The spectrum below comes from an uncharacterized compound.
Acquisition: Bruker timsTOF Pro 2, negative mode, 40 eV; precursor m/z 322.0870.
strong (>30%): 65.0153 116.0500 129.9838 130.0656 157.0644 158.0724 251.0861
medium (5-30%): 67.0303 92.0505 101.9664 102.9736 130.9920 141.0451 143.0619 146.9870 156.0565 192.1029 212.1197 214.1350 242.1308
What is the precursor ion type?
[M-H]-
Neutral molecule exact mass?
323.0940
Determine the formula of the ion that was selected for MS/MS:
C14H16N3O4S-
Major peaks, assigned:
129.9838 C3H2N2O2S-, 116.0500 C8H6N-, 65.0153 C3HN2-
Seeing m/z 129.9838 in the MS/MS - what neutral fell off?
C11H14NO2
Identify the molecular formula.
C14H17N3O4S
Common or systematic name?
2-(N-butyl-1H-pyrazole-4-sulfonamido)benzoic acid
Assigned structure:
CCCCN(c1ccccc1C(=O)O)S(=O)(=O)c1cn[nH]c1
